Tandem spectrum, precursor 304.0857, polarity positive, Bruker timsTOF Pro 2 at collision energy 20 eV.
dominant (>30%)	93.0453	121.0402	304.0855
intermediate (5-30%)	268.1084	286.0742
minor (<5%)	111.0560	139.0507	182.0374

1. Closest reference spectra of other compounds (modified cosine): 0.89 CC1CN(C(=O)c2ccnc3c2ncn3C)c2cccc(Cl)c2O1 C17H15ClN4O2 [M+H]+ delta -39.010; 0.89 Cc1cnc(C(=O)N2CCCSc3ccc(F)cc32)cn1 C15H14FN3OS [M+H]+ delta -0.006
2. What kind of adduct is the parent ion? [M+H]+
3. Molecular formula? C15H14ClN3O2
4. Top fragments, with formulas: 286.0742 C15H13ClN3O+, 268.1084 C15H14N3O2+, 121.0402 C6H5N2O+, 93.0453 C5H5N2+
5. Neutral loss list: H2O (water) to 286.0742, ClH (hydrogen chloride) to 268.1084
6. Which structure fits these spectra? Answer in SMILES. Cc1cnc(C(=O)N2CC(C)Oc3c(Cl)cccc32)cn1
